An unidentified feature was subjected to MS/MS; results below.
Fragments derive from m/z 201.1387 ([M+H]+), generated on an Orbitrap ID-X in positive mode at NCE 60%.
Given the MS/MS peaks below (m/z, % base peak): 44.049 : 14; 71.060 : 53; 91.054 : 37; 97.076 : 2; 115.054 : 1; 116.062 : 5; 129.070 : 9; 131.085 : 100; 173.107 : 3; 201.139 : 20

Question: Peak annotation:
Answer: 131.085 C10H11+, 129.070 C10H9+, 91.054 C7H7+, 71.060 C3H7N2+, 44.049 C2H6N+
Question: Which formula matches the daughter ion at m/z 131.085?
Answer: C10H11+
Question: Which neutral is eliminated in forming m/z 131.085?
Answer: C3H6N2
Question: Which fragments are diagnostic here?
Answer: 91.054 = benzyl/tropylium
Question: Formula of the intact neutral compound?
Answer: C13H16N2
Question: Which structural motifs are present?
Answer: benzene ring
Question: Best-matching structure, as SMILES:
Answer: c1ccc2c(c1)CCCC2C1=NCCN1
Question: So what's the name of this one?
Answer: Lopac-T-4264
